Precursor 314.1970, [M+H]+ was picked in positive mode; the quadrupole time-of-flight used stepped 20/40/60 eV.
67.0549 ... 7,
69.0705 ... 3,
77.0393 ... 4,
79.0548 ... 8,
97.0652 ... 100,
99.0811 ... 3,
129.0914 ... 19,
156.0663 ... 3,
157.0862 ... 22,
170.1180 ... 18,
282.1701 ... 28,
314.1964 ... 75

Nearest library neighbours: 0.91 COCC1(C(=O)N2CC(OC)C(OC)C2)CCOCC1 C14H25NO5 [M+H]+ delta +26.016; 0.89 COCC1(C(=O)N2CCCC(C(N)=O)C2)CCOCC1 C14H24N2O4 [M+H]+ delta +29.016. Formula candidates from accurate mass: C13H28FNO6 (-1.1 ppm), C12H23F4N5 (+2.4 ppm), C16H27NO5 (+2.6 ppm), C14H29F2NO2S (+3.2 ppm), C17H28FNOS (+6.9 ppm); 16 CHNOPSFCl formulas within 10 ppm. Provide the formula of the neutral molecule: C16H27NO5. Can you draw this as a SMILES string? C1N(C(=O)C2(COC)CCOCC2)CCOC12CCOCC2. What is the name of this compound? 4-[4-(methoxymethyl)oxane-4-carbonyl]-1,9-dioxa-4-azaspiro[5.5]undecane.
